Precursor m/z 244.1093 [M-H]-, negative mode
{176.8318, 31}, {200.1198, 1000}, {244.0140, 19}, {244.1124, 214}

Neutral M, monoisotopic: 245.1164. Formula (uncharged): C13H15N3O2. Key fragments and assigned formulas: 200.1198 C12H14N3-. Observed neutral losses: CO2 (carbon dioxide) to 200.1198. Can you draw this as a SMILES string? Cc1ccc(C#N)c(N2CCCC(C(=O)O)C2)n1. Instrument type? Bruker timsTOF Pro 2. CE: 20 eV. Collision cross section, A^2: 169.7.
